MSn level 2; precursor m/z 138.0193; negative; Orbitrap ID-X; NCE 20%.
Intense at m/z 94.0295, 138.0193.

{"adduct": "[M-H]-", "neutral_mass": "139.0269", "formula": "C6H5NO3", "class": "Pyridinecarboxylic acids and derivatives", "np_class": "Amino acids and Peptides > Small peptides > Aminoacids", "groups": "carboxylic acid, pyridine", "smiles": "O=C(O)c1ncccc1O", "name": "3-HYDROXYPICOLINIC ACID"}
